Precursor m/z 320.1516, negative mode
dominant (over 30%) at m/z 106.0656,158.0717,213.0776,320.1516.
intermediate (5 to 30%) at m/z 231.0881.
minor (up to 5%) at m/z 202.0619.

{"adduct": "[M-H]-", "neutral_mass": "321.1590", "formula": "C18H19N5O", "precursor_ion": "C18H18N5O-", "fragments": "213.0776 C11H9N4O-; 158.0717 C9H8N3-; 106.0656 C7H8N-", "smiles": "C(=O)(NCc1cc(-c2ccncc2)nn1C)Nc1ccccc1C", "instrument": "Orbitrap ID-X", "collision_energy": "NCE 15%"}
